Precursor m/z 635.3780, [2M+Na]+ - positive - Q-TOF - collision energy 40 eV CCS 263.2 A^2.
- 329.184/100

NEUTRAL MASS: 306.1943
FORMULA: C17H26N2O3
FRAGMENTS: 329.184 C17H26N2NaO3+
